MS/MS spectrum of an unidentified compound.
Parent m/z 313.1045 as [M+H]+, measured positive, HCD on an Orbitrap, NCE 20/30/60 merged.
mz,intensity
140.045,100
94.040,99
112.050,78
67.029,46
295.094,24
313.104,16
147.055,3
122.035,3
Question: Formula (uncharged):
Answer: C14H12N6O3
Question: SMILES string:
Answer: Nc1nccnc1C(=O)Nc1cccc(N2C(=O)CNC2=O)c1
